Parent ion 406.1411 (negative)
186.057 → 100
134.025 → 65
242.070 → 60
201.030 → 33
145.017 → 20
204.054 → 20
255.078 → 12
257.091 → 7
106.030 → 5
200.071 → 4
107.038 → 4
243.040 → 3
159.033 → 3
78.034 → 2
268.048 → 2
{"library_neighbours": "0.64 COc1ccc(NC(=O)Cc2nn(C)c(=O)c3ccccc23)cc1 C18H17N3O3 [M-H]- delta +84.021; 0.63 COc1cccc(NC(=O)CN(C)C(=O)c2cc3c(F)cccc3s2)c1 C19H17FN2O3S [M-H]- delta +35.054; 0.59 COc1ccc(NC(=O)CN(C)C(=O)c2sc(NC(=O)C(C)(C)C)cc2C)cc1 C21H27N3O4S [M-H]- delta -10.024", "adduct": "[M-H]-", "formula": "C22H21N3O5", "precursor_ion": "C22H20N3O5-", "smiles": "c1(C(=O)N(C)CC(=O)Nc2ccc(OC)cc2)ccc2c(c1)C(=O)N(CC=C)C2=O", "instrument": "Bruker timsTOF Pro 2", "collision_energy": "40 eV", "ccs": "207.2"}
